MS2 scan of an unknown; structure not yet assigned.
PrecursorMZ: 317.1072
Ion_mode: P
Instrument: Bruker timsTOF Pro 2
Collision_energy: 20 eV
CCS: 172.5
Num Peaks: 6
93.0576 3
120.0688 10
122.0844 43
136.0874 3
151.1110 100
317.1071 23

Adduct [M+H]+ -> M = 317.1072 - 1.0073 = 316.0999 Da
Accurate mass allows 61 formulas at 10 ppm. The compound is C15H16N4O2S (+1.7 ppm, 10 rings plus double bonds).
Identify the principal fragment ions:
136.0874 C7H10N3+, loss of C8H7NO2S
122.0844 C7H10N2+, loss of C8H7N2O2S
120.0688 C7H8N2+, loss of C8H9N2O2S
Proposed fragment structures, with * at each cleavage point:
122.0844 *c1cccnc1N(C)C
120.0688 *c1cccnc1N(C)C
Compound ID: 4-cyano-N-[2-(dimethylamino)pyridin-3-yl]-N-methylbenzene-1-sulfonamide; molecular formula C15H16N4O2S; SMILES c1cc(S(=O)(=O)N(C)c2cccnc2N(C)C)ccc1C#N
